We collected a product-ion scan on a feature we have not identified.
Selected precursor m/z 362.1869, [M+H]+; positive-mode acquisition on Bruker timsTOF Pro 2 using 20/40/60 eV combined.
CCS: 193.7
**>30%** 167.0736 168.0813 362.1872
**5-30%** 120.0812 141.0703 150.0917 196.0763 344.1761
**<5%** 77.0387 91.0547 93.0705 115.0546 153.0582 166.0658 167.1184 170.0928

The [M+H]+ assignment implies a neutral mass of 362.1869 - 1.0073 = 361.1796 Da.
Accurate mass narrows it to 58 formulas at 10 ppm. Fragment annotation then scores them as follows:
C19H24FN3O3 -1.5 ppm, 96%
C22H23N3O2 +1.7 ppm, 99%
C15H20FN9O +5.9 ppm, 95%
Fragment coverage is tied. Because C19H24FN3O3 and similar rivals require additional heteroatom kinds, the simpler C22H23N3O2 is chosen (+1.7 ppm; RDBE 13).
So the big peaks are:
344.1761 C22H22N3O+, loss of water (H2O)
196.0763 C13H10NO+, loss of C9H14N2O
168.0813 C12H10N+, loss of C10H14N2O2
167.0736 C12H9N+, loss of C10H15N2O2
150.0917 C9H12NO+, loss of C13H12N2O
120.0812 C8H10N+, loss of C14H14N2O2
77.0387 C6H5+, loss of C16H19N3O2; phenyl
The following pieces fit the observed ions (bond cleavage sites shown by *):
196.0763 *C(=O)c1c2c(nc3ccccc13)CCC2
168.0813 *c1c2c(nc3ccccc13)CCC2
167.0736 *c1c2c(nc3ccccc13)CCC2
150.0917 *Cc1ncc(C)c(OC)c1C
Identified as COc1c(C)cnc(CNC(=O)c2c3c(nc4ccccc24)CCC3)c1C (molecular formula C22H23N3O2).
